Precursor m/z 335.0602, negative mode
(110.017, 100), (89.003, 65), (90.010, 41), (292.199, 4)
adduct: [M-H]-
formula: C16H14ClFN2O3
fragments: 89.003 C6HO-
groups: amide, methoxy, benzene ring, aryl fluoride, aryl chloride
smiles: CNC(=O)c1cc(NC(=O)c2ccc(F)c(OC)c2)ccc1Cl
instrument: Bruker timsTOF Pro 2
collision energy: 60 eV
ccs: 194.4
